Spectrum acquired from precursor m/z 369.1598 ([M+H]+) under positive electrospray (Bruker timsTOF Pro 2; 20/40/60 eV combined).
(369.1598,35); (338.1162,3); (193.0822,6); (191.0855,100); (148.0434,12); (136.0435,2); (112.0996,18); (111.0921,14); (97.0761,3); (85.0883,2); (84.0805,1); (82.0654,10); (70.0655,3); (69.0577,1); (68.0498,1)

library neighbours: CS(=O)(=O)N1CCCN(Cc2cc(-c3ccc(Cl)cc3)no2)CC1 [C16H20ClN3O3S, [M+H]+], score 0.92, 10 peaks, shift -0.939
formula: C16H24N4O4S
groups: amide, tertiary amine, sulfonamide, benzene ring
smiles: CNC(=O)c1cccc(NC(=O)CN2CCCN(S(C)(=O)=O)CC2)c1
